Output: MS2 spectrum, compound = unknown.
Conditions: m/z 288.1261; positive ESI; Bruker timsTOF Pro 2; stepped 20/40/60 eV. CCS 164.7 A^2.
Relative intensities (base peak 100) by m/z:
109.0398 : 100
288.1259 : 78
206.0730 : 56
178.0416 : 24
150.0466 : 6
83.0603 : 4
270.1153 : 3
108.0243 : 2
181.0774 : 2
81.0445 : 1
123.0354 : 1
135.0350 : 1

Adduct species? [M+H]+. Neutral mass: 287.1182. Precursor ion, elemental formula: C14H15FN5O+. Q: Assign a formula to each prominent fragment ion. 270.1153 C14H13FN5+, 206.0730 C10H9FN3O+, 178.0416 C8H5FN3O+, 150.0466 C7H5FN3+, 109.0398 C5H5N2O+, 83.0603 C4H7N2+. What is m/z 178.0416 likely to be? C8H5FN3O+. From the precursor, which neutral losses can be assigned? H2O (water) to 270.1153. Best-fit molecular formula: C14H14FN5O. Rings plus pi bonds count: 10. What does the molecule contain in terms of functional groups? amide; benzene ring; imidazole; pyrazole; aryl fluoride. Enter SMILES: CCn1c(NC(=O)c2ccnn2C)nc2cc(F)ccc21.
